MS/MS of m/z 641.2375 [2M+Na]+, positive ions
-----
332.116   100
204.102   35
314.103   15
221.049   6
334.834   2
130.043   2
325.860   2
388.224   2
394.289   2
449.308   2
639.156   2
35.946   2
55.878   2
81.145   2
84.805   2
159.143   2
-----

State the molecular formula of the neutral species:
C15H20ClN3O2
Can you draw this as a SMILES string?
Clc1cccnc1NC(=O)C1CCCCN1C(=O)CCC
Identify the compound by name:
1-butanoyl-N-(3-chloropyridin-2-yl)piperidine-2-carboxamide
Which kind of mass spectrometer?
Bruker timsTOF Pro 2
CE:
60 eV
CCS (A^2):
241.5
